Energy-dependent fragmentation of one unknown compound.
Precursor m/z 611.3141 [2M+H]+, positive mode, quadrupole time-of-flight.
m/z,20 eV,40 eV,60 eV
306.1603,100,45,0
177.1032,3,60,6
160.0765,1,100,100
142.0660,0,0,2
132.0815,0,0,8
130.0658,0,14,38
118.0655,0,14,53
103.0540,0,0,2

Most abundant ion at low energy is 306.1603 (C19H20N3O+); at high energy it is 160.0765 (C10H10NO+).
Fragments: 306.1603 C19H20N3O+; 177.1032 C10H13N2O+; 160.0765 C10H10NO+; 130.0658 C9H8N+; 118.0655 C8H8N+
Formula: C19H19N3O
Smiles: CC(NCC1CC(=O)Nc2ccccc21)c1cccc(C#N)c1
